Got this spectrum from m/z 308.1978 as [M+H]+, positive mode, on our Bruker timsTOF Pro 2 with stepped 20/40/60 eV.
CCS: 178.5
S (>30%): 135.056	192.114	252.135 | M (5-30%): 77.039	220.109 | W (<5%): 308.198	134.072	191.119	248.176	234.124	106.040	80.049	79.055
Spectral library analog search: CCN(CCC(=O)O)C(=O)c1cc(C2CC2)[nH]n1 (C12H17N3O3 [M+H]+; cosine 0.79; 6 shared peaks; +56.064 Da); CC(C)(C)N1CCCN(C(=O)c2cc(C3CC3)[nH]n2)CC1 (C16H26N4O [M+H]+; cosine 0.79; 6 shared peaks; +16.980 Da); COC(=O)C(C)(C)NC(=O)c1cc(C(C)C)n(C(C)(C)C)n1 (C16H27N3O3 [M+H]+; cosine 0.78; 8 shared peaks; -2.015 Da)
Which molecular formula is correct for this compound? C16H25N3O3
Neutral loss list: C4H8 (butene) to 252.135
Name: methyl 2-[(1-tert-butyl-5-cyclopropyl-1H-pyrazol-3-yl)formamido]-2-methylpropanoate
Compound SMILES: COC(=O)C(C)(C)NC(=O)c1cc(C2CC2)n(C(C)(C)C)n1
